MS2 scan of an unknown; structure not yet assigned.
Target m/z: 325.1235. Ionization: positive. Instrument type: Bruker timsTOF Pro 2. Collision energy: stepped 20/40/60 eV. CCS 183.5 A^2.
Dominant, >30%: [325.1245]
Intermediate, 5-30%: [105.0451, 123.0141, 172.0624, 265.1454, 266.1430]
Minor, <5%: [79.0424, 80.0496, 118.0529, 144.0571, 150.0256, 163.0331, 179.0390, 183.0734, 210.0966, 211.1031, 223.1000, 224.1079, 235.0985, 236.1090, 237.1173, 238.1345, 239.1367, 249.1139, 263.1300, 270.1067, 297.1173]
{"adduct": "[M+H]+", "formula": "C16H16N6S", "smiles": "n1nc(Sc2ncnc3c2CCCCC3)[nH]c1-c1ccncc1"}
